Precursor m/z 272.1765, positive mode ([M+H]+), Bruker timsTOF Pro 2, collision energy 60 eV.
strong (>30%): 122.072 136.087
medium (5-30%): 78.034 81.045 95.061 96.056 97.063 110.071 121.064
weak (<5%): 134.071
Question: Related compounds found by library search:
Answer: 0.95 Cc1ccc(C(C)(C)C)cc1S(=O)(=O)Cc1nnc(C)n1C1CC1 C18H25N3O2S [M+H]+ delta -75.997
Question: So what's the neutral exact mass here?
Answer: 271.1685
Question: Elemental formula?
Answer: C16H21N3O
Question: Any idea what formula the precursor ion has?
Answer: C16H22N3O+
Question: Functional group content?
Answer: benzene ring
Question: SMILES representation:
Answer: Cc1nnc(COc2cccc(C(C)C)c2)n1C1CC1
